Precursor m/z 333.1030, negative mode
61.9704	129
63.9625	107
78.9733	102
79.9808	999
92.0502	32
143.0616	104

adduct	[M-H]-
formula	C15H18N4O3S
rdbe	9
smiles	NS(=O)(=O)C1CCCN(C(=O)c2ccn(-c3ccccc3)n2)C1
instrument	Bruker timsTOF Pro 2
collision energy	40 eV
ccs	178.3
